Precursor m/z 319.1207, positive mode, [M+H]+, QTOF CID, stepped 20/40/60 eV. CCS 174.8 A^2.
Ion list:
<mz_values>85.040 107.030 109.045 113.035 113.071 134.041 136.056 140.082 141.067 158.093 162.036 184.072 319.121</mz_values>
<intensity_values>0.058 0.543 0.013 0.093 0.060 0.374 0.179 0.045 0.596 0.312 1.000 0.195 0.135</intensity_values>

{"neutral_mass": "318.1128", "fragments": "184.072 C7H10N3O3+, 162.036 C9H5FNO+, 158.093 C6H12N3O2+, 136.056 C8H7FN+, 134.041 C8H5FN+", "formula": "C15H15FN4O3", "rdbe": "10", "groups": "amide; imide; urea; benzene ring; indole; aryl fluoride", "smiles": "O=C(NCCCN1C(=O)CNC1=O)c1cc2c(F)cccc2[nH]1"}
